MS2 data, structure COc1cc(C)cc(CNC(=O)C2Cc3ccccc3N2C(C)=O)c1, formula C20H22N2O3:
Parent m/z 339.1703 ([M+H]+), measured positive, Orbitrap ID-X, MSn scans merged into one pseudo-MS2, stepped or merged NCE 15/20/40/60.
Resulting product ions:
> 43.0179   0.05
> 65.0385   0.08
> 79.0540   0.02
> 91.0541   0.27
> 105.0696   0.03
> 117.0572   0.03
> 118.0650   1.00
> 135.0802   0.12
> 160.0755   0.55
> 188.0706   0.45
